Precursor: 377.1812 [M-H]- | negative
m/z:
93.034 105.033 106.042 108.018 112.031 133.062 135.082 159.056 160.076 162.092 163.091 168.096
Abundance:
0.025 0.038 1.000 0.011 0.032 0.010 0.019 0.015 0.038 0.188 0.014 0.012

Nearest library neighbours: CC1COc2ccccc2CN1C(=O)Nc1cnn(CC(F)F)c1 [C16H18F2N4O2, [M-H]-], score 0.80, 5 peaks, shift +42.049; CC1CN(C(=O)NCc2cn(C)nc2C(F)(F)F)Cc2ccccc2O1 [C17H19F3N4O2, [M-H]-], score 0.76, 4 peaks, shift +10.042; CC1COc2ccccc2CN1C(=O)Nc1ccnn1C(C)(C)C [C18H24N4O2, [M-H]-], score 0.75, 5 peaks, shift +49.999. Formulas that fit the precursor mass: C18H29ClF2N2O2 (-0.2 ppm), C18H31FO5S (+2.3 ppm), C10H26F3N8O2P (+4.3 ppm), C19H24F2N4O2 (+4.6 ppm), C16H28ClF5N2 (+6.2 ppm); 69 CHNOPSFCl formulas within 10 ppm. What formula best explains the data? C19H24F2N4O2. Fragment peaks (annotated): 162.092 C10H12NO-, 160.076 C10H10NO-, 112.031 C4H3FN3-, 105.033 C7H5O-. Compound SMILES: CC(C)Cn1ncc(NC(=O)N2Cc3ccccc3OC(C)C2)c1C(F)F. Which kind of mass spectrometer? Bruker timsTOF Pro 2. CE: 60 eV. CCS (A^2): 201.5.
